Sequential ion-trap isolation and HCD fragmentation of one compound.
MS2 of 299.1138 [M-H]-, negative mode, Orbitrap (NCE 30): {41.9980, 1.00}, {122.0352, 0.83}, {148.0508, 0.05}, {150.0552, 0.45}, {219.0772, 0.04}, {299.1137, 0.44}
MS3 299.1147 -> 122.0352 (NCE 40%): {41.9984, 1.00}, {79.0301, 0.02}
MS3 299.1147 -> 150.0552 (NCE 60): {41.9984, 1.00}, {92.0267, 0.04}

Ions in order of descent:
C15H15N4O3- -(C10H11NO2)-> C5H4N3O-
C15H15N4O3- -(C7H7N3O)-> C8H8NO2-
Q: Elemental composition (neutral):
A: C15H16N4O3
Q: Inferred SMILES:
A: COc1cccc(C(=O)NCCNC(=O)c2cnccn2)c1
Q: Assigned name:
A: N-(2-{[(3-methoxyphenyl)carbonyl]amino}ethyl)pyrazine-2-carboxamide
